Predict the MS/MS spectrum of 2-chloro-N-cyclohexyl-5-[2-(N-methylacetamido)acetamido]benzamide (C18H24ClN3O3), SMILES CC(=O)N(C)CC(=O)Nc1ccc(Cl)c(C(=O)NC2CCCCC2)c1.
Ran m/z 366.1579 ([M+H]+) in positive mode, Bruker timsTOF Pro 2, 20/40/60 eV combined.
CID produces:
data:
- {mz: 86.0603, intensity: 35, ann: "C4H8NO+"}
- {mz: 114.0553, intensity: 100, ann: "C5H8NO2+"}
- {mz: 128.0265, intensity: 2, ann: "C6H7ClN+"}
- {mz: 154.0059, intensity: 4, ann: "C7H5ClNO+"}
- {mz: 171.0324, intensity: 4, ann: "C7H8ClN2O+"}
- {mz: 253.1108, intensity: 6, ann: "C13H18ClN2O+"}
- {mz: 324.1474, intensity: 7, ann: "C16H23ClN3O2+"}
Ion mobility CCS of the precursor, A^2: 186.2
